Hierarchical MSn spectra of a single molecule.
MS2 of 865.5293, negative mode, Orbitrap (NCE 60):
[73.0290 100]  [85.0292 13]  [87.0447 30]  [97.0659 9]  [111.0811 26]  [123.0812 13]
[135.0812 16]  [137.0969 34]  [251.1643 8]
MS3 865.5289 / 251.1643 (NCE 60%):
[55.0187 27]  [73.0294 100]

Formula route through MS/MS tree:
C47H77O14-, minus C32H54O11 gives C15H23O3-
Ionization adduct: [M-H]-. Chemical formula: C47H78O14. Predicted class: Lipids and lipid-like molecules > Fatty Acyls > Fatty acids and conjugates. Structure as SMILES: COC1CCC(OC2CC(C3(C)CCC4(CC(O)C(C)C(C(C)C=C(C)C(=O)C(C)CC(C)C(=O)O)O4)O3)OC3(OC(C4OC(O)(CO)C(C)CC4C)CC3C)C2C)OC1C. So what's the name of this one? Dianemycin. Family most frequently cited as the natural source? Streptomycetaceae.
